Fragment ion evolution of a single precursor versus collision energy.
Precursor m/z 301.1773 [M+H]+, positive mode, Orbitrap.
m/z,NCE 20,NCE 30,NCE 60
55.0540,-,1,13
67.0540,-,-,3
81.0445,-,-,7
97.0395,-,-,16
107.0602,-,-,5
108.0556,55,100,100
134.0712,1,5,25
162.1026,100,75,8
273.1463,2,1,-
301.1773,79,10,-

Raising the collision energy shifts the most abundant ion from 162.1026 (C9H12N3+) to 108.0556 (C5H6N3+).
{"fragments": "162.1026 C9H12N3+; 134.0712 C7H8N3+; 108.0556 C5H6N3+; 97.0395 C4H5N2O+; 55.0540 C4H7+", "formula": "C15H20N6O", "smiles": "CCOc1cc(NC2CCN(c3cnccn3)CC2)ncn1"}
